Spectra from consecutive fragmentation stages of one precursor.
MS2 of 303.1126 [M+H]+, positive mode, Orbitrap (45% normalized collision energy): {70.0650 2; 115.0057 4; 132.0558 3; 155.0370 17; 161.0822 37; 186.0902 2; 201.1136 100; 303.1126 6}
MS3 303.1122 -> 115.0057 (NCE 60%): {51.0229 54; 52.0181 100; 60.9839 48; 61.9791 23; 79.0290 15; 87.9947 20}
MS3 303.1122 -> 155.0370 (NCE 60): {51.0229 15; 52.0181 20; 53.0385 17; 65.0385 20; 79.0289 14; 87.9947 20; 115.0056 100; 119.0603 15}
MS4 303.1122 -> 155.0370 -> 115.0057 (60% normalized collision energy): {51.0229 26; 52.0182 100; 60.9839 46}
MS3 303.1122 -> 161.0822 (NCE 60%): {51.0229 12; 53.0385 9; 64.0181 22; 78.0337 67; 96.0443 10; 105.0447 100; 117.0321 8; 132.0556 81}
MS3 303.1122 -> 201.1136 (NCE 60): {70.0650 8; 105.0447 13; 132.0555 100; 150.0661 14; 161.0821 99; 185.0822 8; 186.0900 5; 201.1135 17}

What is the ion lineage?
C14H16ClN6+ -(C10H12N4)-> C4H4ClN2+
C14H16ClN6+ -(C7H8N4)-> C7H8ClN2+ -(C3H4)-> C4H4ClN2+
C14H16ClN6+ -(C6H7ClN2)-> C8H9N4+
C14H16ClN6+ -(C3H3ClN2)-> C11H13N4+
Q: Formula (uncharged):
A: C14H15ClN6
Q: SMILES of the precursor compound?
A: Cn1ccc2c(N3CC(Cn4cc(Cl)cn4)C3)ncnc21
